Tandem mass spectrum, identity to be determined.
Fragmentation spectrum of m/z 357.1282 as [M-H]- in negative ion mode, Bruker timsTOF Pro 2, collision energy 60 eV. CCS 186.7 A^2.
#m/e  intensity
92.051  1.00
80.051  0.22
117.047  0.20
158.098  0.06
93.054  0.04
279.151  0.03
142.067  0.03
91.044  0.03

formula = C19H22N2O3S
groups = amide; aniline nitrogen; sulfonamide; benzene ring
smiles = CC1(C)CC(NC(=O)c2ccccc2NS(C)(=O)=O)c2ccccc21
